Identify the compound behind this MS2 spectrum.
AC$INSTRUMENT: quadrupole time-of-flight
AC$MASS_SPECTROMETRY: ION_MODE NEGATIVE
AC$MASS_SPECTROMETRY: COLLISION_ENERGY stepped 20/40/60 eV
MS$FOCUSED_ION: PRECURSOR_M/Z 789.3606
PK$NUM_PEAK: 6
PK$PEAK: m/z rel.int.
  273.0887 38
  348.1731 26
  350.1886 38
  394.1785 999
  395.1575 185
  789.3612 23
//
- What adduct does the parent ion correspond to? [2M-H]-
- Identify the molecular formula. C22H25N3O4
- Which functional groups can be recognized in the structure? carboxylic acid, amide, benzene ring, pyridine, piperidine
- Propose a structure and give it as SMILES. CC(C)(C(=O)Nc1cccc(C(=O)N2CCCCC2C(=O)O)c1)c1cccnc1
